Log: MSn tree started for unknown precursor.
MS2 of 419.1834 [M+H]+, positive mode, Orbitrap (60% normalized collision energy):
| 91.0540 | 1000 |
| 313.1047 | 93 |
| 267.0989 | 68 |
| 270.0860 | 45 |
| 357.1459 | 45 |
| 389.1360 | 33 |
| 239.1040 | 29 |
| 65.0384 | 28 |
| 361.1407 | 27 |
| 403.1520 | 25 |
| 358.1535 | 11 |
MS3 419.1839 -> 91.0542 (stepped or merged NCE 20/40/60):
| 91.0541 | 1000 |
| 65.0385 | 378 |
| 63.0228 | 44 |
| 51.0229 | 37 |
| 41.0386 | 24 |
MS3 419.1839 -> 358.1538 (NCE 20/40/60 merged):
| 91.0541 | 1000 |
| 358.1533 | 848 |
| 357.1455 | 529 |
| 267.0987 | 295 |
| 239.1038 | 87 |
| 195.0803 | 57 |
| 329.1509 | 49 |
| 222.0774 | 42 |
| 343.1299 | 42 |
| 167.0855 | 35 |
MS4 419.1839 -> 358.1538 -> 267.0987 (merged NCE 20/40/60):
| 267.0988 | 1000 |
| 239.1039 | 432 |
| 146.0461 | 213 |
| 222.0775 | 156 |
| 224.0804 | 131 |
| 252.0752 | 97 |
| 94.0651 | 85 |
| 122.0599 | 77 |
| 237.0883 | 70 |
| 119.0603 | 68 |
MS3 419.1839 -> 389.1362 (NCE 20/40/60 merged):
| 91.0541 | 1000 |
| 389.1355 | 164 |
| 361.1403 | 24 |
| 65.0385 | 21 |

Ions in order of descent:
C22H23N6O3+ -(C15H16N6O3)-> C7H7+
C22H23N6O3+ -(C2H6)-> C20H17N6O3+
FORMULA: C22H22N6O3
SMILES: C(Nc1nc(Nc2cc(OC)c(OC)c(OC)c2)nc2nccnc12)c1ccccc1
